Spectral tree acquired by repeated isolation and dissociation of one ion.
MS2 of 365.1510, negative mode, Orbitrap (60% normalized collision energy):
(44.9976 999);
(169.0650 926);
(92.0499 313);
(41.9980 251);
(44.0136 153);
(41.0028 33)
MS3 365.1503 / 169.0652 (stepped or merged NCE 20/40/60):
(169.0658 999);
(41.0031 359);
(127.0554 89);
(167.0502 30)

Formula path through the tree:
C21H21N2O4-, minus C9H12N2O3 gives C12H9O-
- What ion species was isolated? [M+HCOO]-
- Candidate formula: C20H20N2O2
- SMILES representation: O=C(NCCC(O)c1cccc2ccccc12)Nc1ccccc1
